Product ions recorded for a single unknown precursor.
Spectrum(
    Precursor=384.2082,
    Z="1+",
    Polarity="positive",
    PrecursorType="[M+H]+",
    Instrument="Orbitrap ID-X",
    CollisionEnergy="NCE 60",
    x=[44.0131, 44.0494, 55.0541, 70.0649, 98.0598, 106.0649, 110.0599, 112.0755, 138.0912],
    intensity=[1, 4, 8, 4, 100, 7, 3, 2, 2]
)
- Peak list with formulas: 106.0649 C7H8N+; 98.0598 C5H8NO+; 55.0541 C4H7+
- What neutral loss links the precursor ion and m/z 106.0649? C15H19FN2O2
- Composition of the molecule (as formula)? C22H26FN3O2
- Natural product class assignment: Alkaloids; Tryptophan alkaloids; Carboline alkaloids
- Write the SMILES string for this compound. O=C1NCN(c2ccccc2)C12CCN(CCCOc1ccc(F)cc1)CC2
- What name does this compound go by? Spiramide
